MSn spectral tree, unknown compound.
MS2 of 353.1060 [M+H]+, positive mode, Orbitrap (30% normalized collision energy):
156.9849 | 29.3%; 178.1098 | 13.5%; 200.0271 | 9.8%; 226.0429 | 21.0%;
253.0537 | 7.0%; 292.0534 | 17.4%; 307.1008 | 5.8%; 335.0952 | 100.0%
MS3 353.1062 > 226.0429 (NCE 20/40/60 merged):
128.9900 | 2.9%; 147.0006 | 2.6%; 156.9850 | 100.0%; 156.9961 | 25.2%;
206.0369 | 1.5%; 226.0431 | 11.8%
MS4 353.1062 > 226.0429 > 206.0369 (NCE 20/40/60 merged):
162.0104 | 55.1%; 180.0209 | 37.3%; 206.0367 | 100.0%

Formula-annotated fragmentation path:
C17H19ClFN2O3+ -(C6H9NO2)-> C11H10ClFNO+ -(FH)-> C11H9ClNO+
{"formula": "C17H18ClFN2O3", "smiles": "O=C(c1c(F)cccc1Cl)N1CCN(CC(O)c2ccco2)CC1"}
